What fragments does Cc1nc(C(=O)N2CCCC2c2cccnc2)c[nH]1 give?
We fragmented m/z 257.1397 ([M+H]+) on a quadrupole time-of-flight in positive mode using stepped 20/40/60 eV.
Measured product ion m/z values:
81.045 <15> [C4H5N2+]  109.040 <100> [C5H5N2O+]  117.058 <16> [C8H7N+]  118.066 <9> [C8H8N+]  130.066 <17> [C9H8N+]  132.081 <35> [C9H10N+]  149.108 <55> [C9H13N2+]  257.140 <58> [C14H17N4O+]
